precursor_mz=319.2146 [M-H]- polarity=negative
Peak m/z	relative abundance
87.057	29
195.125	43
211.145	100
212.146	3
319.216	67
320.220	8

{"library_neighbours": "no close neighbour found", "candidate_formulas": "C17H28N4O2 (+2.0 ppm), C15H33N2O3P (-3.1 ppm), C12H29ClN8 (+4.7 ppm), C14H32N4O2S (-8.5 ppm), C15H27F3N4 (+9.7 ppm); 12 CHNOPSFCl formulas within 10 ppm", "formula": "C17H28N4O2", "precursor_ion": "C17H27N4O2-", "fragments": "211.145 C11H19N2O2-; 195.125 C9H15N4O-; 87.057 C3H7N2O-", "smiles": "C(C)(NC(=O)CC1CCCCC1)C(=O)NCCc1nccn1C", "instrument": "Bruker timsTOF Pro 2", "collision_energy": "20/40/60 eV combined", "ccs": "184.9"}
